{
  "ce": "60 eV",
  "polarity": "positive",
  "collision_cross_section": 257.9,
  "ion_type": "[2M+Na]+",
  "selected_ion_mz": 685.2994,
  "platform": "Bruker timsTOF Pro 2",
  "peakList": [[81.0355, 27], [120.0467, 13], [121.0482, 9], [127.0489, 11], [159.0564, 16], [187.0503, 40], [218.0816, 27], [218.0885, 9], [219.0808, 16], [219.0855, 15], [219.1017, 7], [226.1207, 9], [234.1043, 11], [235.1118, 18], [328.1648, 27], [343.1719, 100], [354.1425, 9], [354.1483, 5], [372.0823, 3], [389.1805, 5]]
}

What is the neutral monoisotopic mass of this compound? 331.1532. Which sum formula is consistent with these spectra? C17H21N3O4. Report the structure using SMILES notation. C(=O)(c1cnn2cccc(OC)c12)N1CC(C)(C)OC2COCC21.
